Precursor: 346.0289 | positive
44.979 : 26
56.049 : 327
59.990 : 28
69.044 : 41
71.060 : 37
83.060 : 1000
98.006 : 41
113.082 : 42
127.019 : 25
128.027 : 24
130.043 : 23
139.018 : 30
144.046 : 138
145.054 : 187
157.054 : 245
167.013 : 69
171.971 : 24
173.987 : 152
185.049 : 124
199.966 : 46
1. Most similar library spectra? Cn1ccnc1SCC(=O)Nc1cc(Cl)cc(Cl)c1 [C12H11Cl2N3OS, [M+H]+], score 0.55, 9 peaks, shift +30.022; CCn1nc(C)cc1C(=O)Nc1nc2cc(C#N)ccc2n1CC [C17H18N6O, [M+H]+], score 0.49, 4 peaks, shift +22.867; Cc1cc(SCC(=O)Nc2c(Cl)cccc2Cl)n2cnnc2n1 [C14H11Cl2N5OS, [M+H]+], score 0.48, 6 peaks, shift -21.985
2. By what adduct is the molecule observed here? [M+H]+
3. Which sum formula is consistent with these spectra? C12H13Cl2N5OS
4. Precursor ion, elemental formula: C12H14Cl2N5OS+
5. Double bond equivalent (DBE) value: 8
6. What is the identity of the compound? 2-[(4-amino-5-ethyl-4H-1,2,4-triazol-3-yl)sulfanyl]-N-(3,5-dichlorophenyl)acetamide
7. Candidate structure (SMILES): c1(SCC(=O)Nc2cc(Cl)cc(Cl)c2)nnc(CC)n1N
8. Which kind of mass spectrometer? Orbitrap ID-X
9. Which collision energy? NCE 60
